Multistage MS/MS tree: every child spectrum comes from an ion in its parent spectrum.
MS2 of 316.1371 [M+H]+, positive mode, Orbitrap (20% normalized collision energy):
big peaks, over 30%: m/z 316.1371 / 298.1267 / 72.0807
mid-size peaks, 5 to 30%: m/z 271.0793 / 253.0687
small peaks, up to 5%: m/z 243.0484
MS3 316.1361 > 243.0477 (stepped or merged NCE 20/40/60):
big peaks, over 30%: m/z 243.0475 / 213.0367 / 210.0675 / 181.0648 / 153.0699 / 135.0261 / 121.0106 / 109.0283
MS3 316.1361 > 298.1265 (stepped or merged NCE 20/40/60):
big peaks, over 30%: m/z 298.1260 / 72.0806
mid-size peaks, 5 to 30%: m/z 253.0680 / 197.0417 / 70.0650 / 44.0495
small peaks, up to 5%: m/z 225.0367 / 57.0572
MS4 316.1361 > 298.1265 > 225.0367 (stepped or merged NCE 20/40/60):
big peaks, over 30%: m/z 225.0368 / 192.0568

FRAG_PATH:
C18H22NO2S+ -(C4H11N)-> C14H11O2S+
C18H22NO2S+ -(H2O)-> C18H20NOS+ -(C4H11N)-> C14H9OS+
1. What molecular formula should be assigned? C18H21NO2S
2. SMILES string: CN(C)CCOc1cccc2c1Sc1ccccc1CC2O
